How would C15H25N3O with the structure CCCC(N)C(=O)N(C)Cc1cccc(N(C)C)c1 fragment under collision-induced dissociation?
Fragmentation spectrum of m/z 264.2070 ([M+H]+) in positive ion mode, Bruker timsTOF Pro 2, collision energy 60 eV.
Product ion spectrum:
Abundant, above 30% of base peak	91.0544 [C7H7+] / 118.0653 [C8H8N+] / 77.0389 [C6H5+]
Less abundant, 5-30%	134.0970 [C9H12N+] / 133.0890 [C9H11N+] / 94.0651 [C6H8N+] / 65.0389 [C5H5+] / 120.0806 [C8H10N+] / 93.0692 [C7H9+] / 132.0796 [C9H10N+] / 117.0580 [C8H7N+] / 79.0550 [C6H7+]
CCS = 167.2
